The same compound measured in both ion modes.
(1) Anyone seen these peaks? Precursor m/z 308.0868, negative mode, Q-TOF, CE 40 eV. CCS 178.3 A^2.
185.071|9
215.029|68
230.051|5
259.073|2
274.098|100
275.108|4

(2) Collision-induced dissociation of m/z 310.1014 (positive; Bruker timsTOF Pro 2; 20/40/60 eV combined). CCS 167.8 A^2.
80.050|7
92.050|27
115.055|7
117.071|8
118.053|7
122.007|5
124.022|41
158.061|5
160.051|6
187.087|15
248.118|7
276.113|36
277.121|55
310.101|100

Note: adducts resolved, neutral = 309.0941 from 308.0868 as [M-H]-; 309.0941 from 310.1014 as [M+H]+.
MolecularFormula:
C17H15N3OS
Key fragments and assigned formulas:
from the [M-H]- precursor, 230.051 C12H10N2OS-; 215.029 C11H7N2OS-; 185.071 C11H9N2O-
Output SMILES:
c1ccnc(CSc2nc(=O)c(C)c(-c3ccccc3)[nH]2)c1
